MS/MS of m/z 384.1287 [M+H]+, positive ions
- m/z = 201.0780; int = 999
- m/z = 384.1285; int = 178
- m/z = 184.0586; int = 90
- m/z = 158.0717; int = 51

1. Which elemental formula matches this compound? C16H16F3N5O3
2. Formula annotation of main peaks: 184.0586 C6H9F3NO2+; 158.0717 C9H8N3+
3. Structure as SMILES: O=C(O)C1CN(C(=O)NCc2ncnn2-c2ccccc2)CC1C(F)(F)F
4. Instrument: Bruker timsTOF Pro 2
5. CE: 20 eV
6. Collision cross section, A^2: 185.8
